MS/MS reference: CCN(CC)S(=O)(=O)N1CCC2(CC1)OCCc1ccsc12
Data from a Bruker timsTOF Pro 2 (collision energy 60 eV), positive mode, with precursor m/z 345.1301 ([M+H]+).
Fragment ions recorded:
abundant, above 30% of base peak: 135.027 [C8H7S+]	147.027 [C9H7S+]	148.035 [C9H8S+]	153.038 [C8H9OS+]	164.054 [C9H10NS+]
less abundant, 5-30%: 79.981 [H2NO2S+]	97.011 [C5H5S+]	110.019 [C6H6S+]	111.027 [C6H7S+]	134.019 [C8H6S+]	163.056	165.038 [C9H9OS+]
CCS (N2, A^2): 176.4
